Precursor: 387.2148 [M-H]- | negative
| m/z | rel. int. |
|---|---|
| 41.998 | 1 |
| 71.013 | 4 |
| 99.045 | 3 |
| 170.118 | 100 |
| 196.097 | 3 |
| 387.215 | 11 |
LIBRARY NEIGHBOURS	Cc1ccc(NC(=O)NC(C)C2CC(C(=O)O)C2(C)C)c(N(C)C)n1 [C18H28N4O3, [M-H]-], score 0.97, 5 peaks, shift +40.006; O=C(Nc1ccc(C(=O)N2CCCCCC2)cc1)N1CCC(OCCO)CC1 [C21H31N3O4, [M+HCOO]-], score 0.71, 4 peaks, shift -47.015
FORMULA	C19H28N6O3
GROUPS	carboxylic acid; urea; imidazole
SMILES	CC(NC(=O)NC(c1nccn1C)c1nccn1C)C1CC(C(=O)O)C1(C)C
INSTRUMENT	Orbitrap ID-X
COLLISION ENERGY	stepped or merged NCE 20/30/60
